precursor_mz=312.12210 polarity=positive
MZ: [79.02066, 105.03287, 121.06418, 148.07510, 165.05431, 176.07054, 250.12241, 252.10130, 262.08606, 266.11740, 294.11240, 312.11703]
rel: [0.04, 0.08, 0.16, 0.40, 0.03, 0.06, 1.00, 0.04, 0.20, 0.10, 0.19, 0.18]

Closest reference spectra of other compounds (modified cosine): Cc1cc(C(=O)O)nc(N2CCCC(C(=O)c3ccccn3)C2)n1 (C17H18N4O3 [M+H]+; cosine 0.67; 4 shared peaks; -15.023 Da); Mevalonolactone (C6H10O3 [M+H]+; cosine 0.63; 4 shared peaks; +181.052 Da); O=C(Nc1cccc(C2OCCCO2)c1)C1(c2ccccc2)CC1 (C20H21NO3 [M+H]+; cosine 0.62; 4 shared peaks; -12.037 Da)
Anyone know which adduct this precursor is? [M+H]+
Which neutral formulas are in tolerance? C8H15F2N7O4 (-1.7 ppm), C11H19F6NS (+1.9 ppm), C18H17NO4 (-3.0 ppm), C8H18ClF4N5O (+3.9 ppm), C11H22NO7P (+4.6 ppm); 24 CHNOPSFCl formulas within 5 ppm
Write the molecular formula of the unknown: C18H17NO4
Parent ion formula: C18H18NO4+
Assign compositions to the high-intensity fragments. 294.11240 C18H16NO3+; 266.11740 C17H16NO2+; 262.08606 C17H12NO2+; 250.12241 C17H16NO+; 176.07054 C10H10NO2+; 148.07510 C9H10NO+; 121.06418 C8H9O+; 105.03287 C7H5O+
Structure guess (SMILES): c1cccc(C(O)(C(=O)OC)C2C(=O)N(C)c3ccccc32)c1
MS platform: Orbitrap ID-X
CE: 15% (normalized)
